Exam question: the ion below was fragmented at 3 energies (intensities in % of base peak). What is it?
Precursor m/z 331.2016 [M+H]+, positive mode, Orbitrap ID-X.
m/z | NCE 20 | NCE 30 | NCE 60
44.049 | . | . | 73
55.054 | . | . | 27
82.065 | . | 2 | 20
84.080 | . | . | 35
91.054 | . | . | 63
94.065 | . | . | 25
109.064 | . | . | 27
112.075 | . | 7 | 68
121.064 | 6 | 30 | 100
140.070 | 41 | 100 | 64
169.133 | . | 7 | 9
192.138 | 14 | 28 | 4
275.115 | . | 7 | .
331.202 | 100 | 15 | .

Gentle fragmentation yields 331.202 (C19H27N2O3+) as the main ion, while stronger fragmentation makes 121.064 (C8H9O+) the main ion.
Q: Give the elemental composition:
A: C19H26N2O3
Q: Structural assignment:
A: COc1ccccc1CC1CCCN1C(=O)C1CCN(C)C(=O)C1
